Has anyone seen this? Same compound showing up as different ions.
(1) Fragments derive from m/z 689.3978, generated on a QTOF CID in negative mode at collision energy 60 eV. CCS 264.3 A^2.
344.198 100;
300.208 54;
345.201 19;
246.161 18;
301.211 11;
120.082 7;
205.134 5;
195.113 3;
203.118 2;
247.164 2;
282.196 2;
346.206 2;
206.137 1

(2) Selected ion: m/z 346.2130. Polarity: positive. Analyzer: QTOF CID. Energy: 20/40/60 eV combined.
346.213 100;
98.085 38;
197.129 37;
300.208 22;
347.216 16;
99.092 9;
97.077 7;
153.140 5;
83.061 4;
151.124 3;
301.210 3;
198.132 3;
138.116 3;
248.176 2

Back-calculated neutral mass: 345.2025 from 689.3978 as [2M-H]-, 345.2057 from 346.2130 as [M+H]+.
1. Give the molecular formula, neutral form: C19H27N3O3
2. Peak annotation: from the [M+H]+ precursor, 300.208 C18H26N3O+; 197.129 C10H17N2O2+; 153.140 C9H17N2+; 98.085 C5H10N2+; 97.077 C5H9N2+
3. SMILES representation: Cc1cccc(NC(=O)CN2CCN(C(C(=O)O)C3CC3)CC2)c1C
